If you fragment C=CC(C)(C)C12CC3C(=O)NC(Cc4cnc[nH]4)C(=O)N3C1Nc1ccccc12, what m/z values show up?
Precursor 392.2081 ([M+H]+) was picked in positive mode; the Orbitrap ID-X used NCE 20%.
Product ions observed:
**ABUNDANT** 324.1457; 392.2084
**LESS ABUNDANT** 195.0878; 198.1278; 336.1458
